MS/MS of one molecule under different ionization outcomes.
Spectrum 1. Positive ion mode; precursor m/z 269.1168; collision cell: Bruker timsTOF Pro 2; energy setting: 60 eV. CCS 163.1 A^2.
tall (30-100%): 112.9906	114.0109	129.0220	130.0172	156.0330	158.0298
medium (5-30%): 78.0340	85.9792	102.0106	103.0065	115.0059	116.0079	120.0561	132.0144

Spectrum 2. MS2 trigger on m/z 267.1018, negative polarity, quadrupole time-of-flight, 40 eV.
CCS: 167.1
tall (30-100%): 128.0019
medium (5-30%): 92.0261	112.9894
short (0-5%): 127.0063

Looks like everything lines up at 268.1095 from 269.1168 as [M+H]+; 268.1091 from 267.1018 as [M-H]- neutral.
Formula	C12H17ClN4O
Fragments	from the [M+H]+ precursor, 156.0330 C6H7ClN3+; 130.0172 C4H5ClN3+; 120.0561 C6H6N3+; 115.0059 C4H4ClN2+; 112.9906 C4H2ClN2+
Smiles	CC(Nc1ncc(Cl)cn1)C(=O)NC1CCCC1
Name	2-[(5-chloropyrimidin-2-yl)amino]-N-cyclopentylpropanamide
